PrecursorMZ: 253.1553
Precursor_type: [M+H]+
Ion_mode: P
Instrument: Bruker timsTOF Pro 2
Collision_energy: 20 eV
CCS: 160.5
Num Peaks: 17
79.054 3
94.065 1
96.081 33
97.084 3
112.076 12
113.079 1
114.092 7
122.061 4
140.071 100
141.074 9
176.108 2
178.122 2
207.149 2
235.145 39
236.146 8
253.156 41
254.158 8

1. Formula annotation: C13H20N2O3
2. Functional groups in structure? amide, lactam, alcohol
3. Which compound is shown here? 4-(3-cyclopropyl-3-hydroxyazetidine-1-carbonyl)-1-methylpiperidin-2-one
4. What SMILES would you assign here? CN1CCC(C(=O)N2CC(O)(C3CC3)C2)CC1=O
